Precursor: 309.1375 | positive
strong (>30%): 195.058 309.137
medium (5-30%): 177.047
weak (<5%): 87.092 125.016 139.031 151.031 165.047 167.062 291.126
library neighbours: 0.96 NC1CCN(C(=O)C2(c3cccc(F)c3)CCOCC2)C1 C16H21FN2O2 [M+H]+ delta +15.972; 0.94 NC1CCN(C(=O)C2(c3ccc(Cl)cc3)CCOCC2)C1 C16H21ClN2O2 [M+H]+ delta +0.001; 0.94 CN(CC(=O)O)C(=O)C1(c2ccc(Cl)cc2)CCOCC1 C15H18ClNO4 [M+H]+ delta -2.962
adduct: [M+H]+
neutral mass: 308.1292
candidate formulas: C16H21ClN2O2 (+3.5 ppm), C11H21ClF4N2O (+7.7 ppm), C10H21F4N2O2P (+8.3 ppm), C9H17F5N4O2 (+9.9 ppm); 36 CHNOPSFCl formulas within 10 ppm
formula: C16H21ClN2O2
diagnostic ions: 125.016 = chlorobenzyl
name: 1-[4-(3-chlorophenyl)oxane-4-carbonyl]pyrrolidin-3-amine
smiles: c1c(Cl)cccc1C1(C(=O)N2CCC(N)C2)CCOCC1
instrument: Bruker timsTOF Pro 2
collision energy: 20 eV
ccs: 165.5
